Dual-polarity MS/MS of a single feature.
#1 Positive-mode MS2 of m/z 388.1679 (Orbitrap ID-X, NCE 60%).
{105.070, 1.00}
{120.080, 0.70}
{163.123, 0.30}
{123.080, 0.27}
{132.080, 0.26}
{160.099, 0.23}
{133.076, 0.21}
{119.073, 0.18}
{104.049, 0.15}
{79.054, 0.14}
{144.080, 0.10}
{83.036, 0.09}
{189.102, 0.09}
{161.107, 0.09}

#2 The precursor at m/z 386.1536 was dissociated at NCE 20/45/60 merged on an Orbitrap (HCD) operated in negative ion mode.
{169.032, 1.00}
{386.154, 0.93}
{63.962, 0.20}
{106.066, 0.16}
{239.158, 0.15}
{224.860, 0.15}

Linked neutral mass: 387.1606 from 388.1679 as [M+H]+, 387.1609 from 386.1536 as [M-H]-
Q: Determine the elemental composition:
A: C20H25N3O3S
Q: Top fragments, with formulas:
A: from the [M+H]+ precursor, 163.123 C10H15N2+; 160.099 C10H12N2+; 132.080 C9H10N+; 120.080 C8H10N+; 105.070 C8H9+
Q: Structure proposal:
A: Cc1ccc(C)c(S(=O)(=O)NCC(=O)N2CCN(c3ccccc3)CC2)c1
